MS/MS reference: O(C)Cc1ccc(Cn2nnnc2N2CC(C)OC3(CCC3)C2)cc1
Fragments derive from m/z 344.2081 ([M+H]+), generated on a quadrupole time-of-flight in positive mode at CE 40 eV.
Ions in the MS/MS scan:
Small peaks, up to 5%: [107.086 [C8H11+]]
Mid-size peaks, 5 to 30%: [120.057 119.050 [C8H7O+] 103.055 [C8H7+] 91.055 [C7H7+] 79.054 [C6H7+]]
Big peaks, over 30%: [135.081 [C9H11O+] 105.070 [C8H9+]]
